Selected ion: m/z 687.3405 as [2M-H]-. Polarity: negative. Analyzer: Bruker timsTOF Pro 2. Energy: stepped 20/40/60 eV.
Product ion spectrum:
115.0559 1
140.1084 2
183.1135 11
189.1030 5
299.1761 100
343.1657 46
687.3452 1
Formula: C19H24N2O4
Groups: carboxylic acid, amide, lactam, benzene ring
Smiles: O=C(CN1CCCCCCC1=O)NC1CC(C(=O)O)c2ccccc21
Name: 3-[2-(2-oxoazocan-1-yl)acetamido]-2,3-dihydro-1H-indene-1-carboxylic acid
